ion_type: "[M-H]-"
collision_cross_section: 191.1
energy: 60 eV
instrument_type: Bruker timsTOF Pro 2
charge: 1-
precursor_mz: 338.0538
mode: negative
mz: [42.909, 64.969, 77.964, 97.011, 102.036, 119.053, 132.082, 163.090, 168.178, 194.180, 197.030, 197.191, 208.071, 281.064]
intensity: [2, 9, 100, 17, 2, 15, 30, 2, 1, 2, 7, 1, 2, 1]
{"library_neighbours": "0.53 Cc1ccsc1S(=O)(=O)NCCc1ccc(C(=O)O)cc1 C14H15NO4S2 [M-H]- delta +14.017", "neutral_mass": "339.0599", "candidate_formulas": "C8H19Cl2N3O7 (+3.2 ppm), C15H17NO4S2 (+3.5 ppm), C12H13N5O5S (-7.9 ppm); 97 CHNOPSFCl formulas within 10 ppm", "formula": "C15H17NO4S2", "fragments": "132.082 C9H10N-; 97.011 C5H5S-; 77.964 NO2S-; 64.969 HO2S-", "name": "2-{4-[2-(5-methylthiophene-2-sulfonamido)ethyl]phenyl}acetic acid", "smiles": "Cc1ccc(S(=O)(=O)NCCc2ccc(CC(=O)O)cc2)s1"}
